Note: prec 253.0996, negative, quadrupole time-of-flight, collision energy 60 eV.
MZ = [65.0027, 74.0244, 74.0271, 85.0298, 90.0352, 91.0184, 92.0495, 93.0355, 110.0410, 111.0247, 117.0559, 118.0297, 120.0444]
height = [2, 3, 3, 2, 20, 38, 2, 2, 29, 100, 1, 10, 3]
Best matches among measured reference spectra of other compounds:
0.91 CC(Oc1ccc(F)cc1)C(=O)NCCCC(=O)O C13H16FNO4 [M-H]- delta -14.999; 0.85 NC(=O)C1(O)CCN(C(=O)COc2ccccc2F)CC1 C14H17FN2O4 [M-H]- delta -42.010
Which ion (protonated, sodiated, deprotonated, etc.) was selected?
[M-H]-
Calculate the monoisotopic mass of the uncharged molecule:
254.1067
What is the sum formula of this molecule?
C12H15FN2O3
Determine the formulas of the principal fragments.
118.0297 C7H4NO-; 111.0247 C6H4FO-; 91.0184 C6H3O-
Loss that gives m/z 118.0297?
C5H10FNO2
Structure, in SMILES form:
CC(CC(N)=O)NC(=O)COc1ccccc1F
